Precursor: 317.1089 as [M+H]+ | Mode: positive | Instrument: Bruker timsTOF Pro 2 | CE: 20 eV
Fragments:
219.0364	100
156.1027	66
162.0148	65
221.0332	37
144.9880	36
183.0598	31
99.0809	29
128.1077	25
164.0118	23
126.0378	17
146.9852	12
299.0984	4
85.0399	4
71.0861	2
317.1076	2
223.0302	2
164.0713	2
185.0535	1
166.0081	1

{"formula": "C14H21ClN2O2S", "smiles": "c1cc(Cl)sc1CCNC(=O)CNC(=O)CC(C)(C)C", "name": "N-({[2-(5-chlorothiophen-2-yl)ethyl]carbamoyl}methyl)-3,3-dimethylbutanamide"}
